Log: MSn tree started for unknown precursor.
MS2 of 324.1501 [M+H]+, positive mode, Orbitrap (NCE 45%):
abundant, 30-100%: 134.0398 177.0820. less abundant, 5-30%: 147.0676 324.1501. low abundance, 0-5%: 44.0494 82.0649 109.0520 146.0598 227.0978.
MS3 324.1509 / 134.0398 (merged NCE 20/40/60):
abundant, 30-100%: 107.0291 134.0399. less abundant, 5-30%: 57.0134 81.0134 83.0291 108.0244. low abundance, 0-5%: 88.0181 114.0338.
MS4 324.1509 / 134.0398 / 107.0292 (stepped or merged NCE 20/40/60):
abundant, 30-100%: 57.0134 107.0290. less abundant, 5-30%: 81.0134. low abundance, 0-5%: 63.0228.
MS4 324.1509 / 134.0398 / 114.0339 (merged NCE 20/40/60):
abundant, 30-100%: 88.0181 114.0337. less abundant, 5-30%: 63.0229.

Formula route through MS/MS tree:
C19H19FN3O+, minus C11H14N2O gives C8H5FN+, minus CHN gives C7H4F+
C19H19FN3O+, minus C11H14N2O gives C8H5FN+, minus FH gives C8H4N+
Formula: C19H18FN3O
Smiles: Fc1cc(C#N)ccc1CN1CC2CC(C1)c1cccc(=O)n1C2
